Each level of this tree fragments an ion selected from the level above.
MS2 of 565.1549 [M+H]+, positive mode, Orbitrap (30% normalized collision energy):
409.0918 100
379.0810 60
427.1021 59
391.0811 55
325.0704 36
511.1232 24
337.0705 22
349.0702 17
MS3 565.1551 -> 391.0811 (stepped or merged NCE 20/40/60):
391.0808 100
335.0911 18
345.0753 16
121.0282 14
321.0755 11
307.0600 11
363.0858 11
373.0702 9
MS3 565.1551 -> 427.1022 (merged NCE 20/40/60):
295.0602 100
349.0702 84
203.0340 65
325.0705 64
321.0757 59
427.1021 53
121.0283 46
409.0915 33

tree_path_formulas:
C26H29O14+ -(C4H14O7)-> C22H15O7+
C26H29O14+ -(C4H10O5)-> C22H19O9+
Q: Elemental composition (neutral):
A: C26H28O14
Q: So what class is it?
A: Flavonoid glycosides
Q: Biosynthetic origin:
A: Shikimates and Phenylpropanoids / Flavonoids / Flavones
Q: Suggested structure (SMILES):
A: c1(C2OC(CO)C(O)C(O)C2O)c(O)c(C2OCC(O)C(O)C2O)c(O)c2c(=O)cc(-c3ccc(O)cc3)oc12
Q: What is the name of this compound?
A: Vicenin-1
Q: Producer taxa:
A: Passiflora incarnata, Vicia faba, Vitex polygama, Trigonella foenum-graecum and others
